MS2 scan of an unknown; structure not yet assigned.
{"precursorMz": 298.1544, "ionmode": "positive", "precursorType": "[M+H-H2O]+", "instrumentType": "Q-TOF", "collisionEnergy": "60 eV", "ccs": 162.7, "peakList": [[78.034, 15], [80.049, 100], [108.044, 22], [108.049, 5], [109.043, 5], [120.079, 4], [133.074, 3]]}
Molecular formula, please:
C15H20F3N3O
Connectivity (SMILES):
CC(NC(=O)NC1CCN(CC(F)(F)F)C1)c1ccccc1
